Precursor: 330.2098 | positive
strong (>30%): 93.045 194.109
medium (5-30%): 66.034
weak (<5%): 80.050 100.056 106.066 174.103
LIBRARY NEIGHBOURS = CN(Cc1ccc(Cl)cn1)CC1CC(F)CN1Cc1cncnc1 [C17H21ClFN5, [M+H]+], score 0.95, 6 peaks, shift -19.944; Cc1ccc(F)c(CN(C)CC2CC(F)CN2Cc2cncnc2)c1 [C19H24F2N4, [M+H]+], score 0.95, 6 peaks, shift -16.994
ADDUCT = [M+H]+
FORMULA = C18H24FN5
PRECURSOR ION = C18H25FN5+
RDBE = 9
SMILES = Cc1cccnc1CN(C)CC1CC(F)CN1Cc1cncnc1
INSTRUMENT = Bruker timsTOF Pro 2
COLLISION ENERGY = 40 eV
CCS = 171.2
